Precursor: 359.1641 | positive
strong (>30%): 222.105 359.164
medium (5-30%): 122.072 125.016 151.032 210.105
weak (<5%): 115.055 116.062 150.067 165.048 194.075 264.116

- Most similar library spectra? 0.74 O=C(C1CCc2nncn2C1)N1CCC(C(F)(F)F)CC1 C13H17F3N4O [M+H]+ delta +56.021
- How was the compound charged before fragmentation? [M+H]+
- Neutral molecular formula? C19H23ClN4O
- Which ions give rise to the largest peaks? 222.105 C13H17ClN+; 151.032 C9H8Cl+; 125.016 C7H6Cl+
- Which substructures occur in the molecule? amide, benzene ring, piperidine, aryl chloride
- Proposed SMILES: CC1(c2ccc(Cl)cc2)CCN(C(=O)C2CCc3nncn3C2)CC1
- Which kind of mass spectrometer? Bruker timsTOF Pro 2
- Which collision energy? 20/40/60 eV combined
- CCS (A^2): 185.2
